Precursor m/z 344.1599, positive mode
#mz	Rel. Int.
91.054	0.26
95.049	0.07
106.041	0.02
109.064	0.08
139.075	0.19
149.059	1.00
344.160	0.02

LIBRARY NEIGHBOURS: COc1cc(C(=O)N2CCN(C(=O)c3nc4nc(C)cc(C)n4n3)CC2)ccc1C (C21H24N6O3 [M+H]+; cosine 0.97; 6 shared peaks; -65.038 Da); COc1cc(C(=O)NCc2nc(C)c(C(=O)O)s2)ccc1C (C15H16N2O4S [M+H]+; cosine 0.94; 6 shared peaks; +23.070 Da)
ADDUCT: [M+H]+
CANDIDATE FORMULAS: C18H21N3O4 (-1.7 ppm), C10H23ClFN7O3 (-2.5 ppm), C17H24F2NO2P (+3.9 ppm); 24 CHNOPSFCl formulas within 5 ppm
FORMULA: C18H21N3O4
FRAGMENTS: 149.059 C9H9O2+; 109.064 C7H9O+; 91.054 C7H7+
SMILES: COc1cc(C(=O)N2CCN(C(=O)c3ncoc3C)CC2)ccc1C
INSTRUMENT: Orbitrap ID-X
COLLISION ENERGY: NCE 20/30/60 merged
